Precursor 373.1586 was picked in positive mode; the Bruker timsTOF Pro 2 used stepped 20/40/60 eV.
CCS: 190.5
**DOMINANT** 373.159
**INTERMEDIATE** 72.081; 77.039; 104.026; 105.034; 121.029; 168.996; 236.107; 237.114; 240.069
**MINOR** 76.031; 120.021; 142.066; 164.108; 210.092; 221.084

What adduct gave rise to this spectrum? [M+H]+
Neutral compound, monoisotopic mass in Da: 372.1508
Identify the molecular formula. C20H24N2O3S
MS2 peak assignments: 240.069 C11H14NO3S+, 237.114 C16H15NO+, 236.107 C16H14NO+, 168.996 C7H5O3S+, 105.034 C7H5O+, 104.026 C7H4O+, 77.039 C6H5+, 72.081 C4H10N+
Which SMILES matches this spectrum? CCN(CC)S(=O)(=O)c1cccc(C(=O)N2CCc3ccccc3C2)c1
